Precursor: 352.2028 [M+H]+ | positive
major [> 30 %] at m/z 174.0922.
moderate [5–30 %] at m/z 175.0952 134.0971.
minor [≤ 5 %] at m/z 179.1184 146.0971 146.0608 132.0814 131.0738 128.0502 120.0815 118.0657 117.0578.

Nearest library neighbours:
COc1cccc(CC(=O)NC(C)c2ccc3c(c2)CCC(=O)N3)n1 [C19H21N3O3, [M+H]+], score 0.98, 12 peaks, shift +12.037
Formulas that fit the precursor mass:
C21H25N3O2 (+2.4 ppm), C20H30ClNO2 (-2.8 ppm), C16H23F2N7 (-7.9 ppm), C14H30N3O5P (+9.2 ppm); 31 CHNOPSFCl formulas within 10 ppm
Formula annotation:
C21H25N3O2
Looking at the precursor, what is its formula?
C21H26N3O2+
Fragment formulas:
174.0922 C11H12NO+; 134.0971 C9H12N+; 132.0814 C9H10N+
Which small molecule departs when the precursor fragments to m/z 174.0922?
C10H14N2O
Annotation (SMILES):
CCCC(C(=O)NC(C)c1ccc2c(c1)CCC(=O)N2)c1ccccn1
What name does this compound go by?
N-[1-(2-oxo-1,2,3,4-tetrahydroquinolin-6-yl)ethyl]-2-(pyridin-2-yl)pentanamide
Instrument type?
Bruker timsTOF Pro 2
Collision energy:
stepped 20/40/60 eV
CCS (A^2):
194.2
